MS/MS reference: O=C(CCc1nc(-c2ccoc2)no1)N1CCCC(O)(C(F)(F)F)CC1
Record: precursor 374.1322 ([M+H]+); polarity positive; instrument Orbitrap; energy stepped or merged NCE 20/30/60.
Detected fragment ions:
55.018 4
88.039 7
129.051 6
146.078 4
149.057 5
163.050 6
166.084 8
184.095 6
191.045 5
238.105 14
266.100 100
374.132 14
